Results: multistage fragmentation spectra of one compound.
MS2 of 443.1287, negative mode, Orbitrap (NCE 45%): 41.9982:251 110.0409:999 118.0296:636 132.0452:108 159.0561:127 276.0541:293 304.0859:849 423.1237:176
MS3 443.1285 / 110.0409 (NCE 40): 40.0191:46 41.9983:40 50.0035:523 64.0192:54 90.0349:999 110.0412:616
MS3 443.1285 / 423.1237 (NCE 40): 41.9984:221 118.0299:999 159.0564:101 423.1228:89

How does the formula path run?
C22H21ClFN4O3-, minus C16H16ClN3O3 gives C6H5FN-
C22H21ClFN4O3-, minus FH gives C22H20ClN4O3-
{"adduct": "[M-H]-", "formula": "C22H22ClFN4O3", "smiles": "O=C(CN1CCC2(CC1)NC(=O)N(Cc1ccc(Cl)cc1)C2=O)Nc1ccccc1F"}
